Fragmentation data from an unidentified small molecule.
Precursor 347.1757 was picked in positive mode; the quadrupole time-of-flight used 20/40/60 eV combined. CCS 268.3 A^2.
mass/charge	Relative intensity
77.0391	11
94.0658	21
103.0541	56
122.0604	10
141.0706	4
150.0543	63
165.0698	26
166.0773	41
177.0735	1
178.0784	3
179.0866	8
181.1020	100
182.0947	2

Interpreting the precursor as [M+H]+ gives M = 347.1757 - 1.0073, i.e. 346.1684 Da.
55 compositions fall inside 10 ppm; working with C22H22N2O2 (+0.9 ppm; RDBE 13).
Observed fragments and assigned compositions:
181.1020 C14H13+, loss of C8H10N2O2
166.0773 C13H10+, loss of C9H13N2O2
165.0698 C13H9+, loss of C9H14N2O2
150.0543 C8H8NO2+, loss of C14H15N
103.0541 C8H7+, loss of C14H16N2O2
94.0658 C6H8N+, loss of C16H15NO2
77.0391 C6H5+, loss of C16H18N2O2; phenyl
Bond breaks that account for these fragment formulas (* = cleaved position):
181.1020 *C(C)(c1ccccc1)c1ccccc1
166.0773 *C(*)(c1ccccc1)c1ccccc1
165.0698 *C(*)(c1ccccc1)c1ccccc1
150.0543 *C(=O)Cn1ccc(C)cc1=O
Note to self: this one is Cc1ccn(CC(=O)NC(C)(c2ccccc2)c2ccccc2)c(=O)c1, C22H22N2O2.
